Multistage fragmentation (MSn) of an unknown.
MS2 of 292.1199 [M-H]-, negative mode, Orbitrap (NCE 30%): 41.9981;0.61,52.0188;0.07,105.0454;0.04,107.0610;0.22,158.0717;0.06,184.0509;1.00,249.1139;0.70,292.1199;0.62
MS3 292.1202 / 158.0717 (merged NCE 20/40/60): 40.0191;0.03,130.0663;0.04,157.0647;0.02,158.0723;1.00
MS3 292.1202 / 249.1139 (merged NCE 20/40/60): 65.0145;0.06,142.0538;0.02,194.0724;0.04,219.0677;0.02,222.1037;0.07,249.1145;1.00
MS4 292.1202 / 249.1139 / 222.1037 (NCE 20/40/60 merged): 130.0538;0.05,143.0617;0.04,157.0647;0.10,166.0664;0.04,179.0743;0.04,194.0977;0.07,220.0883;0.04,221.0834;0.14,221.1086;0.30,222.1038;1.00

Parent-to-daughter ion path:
C16H14N5O-, minus C7H6N2O gives C9H8N3-
C16H14N5O-, minus CHNO gives C15H13N4-, minus CHN gives C14H12N3-
Write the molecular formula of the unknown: C16H15N5O
Suggested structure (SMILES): O=C(Nc1cccc(-c2ccn[nH]2)c1)c1n[nH]c2c1CCC2
